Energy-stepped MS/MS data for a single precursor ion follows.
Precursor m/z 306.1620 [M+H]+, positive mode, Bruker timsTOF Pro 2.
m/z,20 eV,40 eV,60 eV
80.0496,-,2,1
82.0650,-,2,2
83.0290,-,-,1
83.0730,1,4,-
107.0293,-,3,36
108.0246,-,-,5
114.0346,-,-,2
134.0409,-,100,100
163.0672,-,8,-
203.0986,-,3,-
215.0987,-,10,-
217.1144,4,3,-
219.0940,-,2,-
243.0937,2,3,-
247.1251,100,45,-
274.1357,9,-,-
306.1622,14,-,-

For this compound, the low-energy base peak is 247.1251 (C14H16FN2O+) and the high-energy base peak is 134.0409 (C8H5FN+).
{"formula": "C16H20FN3O2", "smiles": "CNC(=O)C1(COC)CCCN1Cc1ccc(C#N)c(F)c1"}
